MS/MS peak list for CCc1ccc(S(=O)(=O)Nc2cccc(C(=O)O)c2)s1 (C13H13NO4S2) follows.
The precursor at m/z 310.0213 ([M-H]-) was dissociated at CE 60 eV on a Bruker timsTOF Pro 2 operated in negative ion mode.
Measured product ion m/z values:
77.9672 , 13
90.0355 , 10
91.0435 , 81
92.0510 , 18
110.0074 , 23
110.0212 , 8
111.0283 , 100
111.9985 , 3
125.0318 , 3
155.0049 , 4
160.0251 , 2
